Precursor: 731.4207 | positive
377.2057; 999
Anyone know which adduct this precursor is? [2M+Na]+. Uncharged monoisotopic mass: 354.2155. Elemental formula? C18H30N2O5. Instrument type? Bruker timsTOF Pro 2. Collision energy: 40 eV. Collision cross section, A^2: 278.2.
